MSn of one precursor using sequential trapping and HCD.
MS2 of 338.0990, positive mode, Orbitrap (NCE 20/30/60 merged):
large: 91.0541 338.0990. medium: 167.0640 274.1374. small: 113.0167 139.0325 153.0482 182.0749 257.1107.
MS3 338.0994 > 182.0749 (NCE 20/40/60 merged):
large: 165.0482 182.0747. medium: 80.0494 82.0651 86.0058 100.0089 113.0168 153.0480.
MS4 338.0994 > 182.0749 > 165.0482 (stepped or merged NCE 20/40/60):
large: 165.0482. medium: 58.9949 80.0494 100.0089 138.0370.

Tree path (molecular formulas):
C15H20N3O2S2+ -(C7H8O2S)-> C8H12N3S+ -(H3N)-> C8H9N2S+
State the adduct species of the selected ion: [M+H]+. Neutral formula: C15H19N3O2S2. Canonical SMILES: O=S(=O)(Cc1ccccc1)NCC1CCCN1c1nccs1.
